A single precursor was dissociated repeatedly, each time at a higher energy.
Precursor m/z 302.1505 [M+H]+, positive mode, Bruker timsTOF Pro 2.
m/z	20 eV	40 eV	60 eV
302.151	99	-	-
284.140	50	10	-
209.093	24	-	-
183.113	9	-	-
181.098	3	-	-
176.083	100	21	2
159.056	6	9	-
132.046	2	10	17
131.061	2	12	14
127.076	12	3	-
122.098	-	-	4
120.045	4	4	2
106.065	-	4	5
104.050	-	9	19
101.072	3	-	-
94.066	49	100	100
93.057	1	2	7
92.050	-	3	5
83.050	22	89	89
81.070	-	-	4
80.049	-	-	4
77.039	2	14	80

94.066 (C6H8N+) becomes the base peak at high energy, while 176.083 (C9H10N3O+) holds that role at low energy.
{"formula": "C16H19N3O3", "smiles": "O=C(Cc1noc(CC2CCOCC2)n1)Nc1ccccc1"}
